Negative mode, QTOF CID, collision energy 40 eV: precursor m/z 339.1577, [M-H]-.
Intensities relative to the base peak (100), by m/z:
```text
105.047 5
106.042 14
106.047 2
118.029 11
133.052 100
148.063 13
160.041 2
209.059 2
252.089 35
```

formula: C17H20N6O2
smiles: c1cc(NCc2cccc(OCC(=O)N(C)C)c2)nn2nc(C)nc12
